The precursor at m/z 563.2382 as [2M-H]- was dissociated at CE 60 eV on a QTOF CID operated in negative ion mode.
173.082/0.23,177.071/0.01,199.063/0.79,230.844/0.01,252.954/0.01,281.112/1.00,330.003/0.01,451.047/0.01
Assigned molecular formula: C14H14N6O
Q: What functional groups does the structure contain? amide, benzene ring, pyrazole
SMILES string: Cc1nc(-c2cccc(NC(=O)c3cnn(C)c3)c2)n[nH]1
Compound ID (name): 1-methyl-N-[3-(5-methyl-1H-1,2,4-triazol-3-yl)phenyl]-1H-pyrazole-4-carboxamide
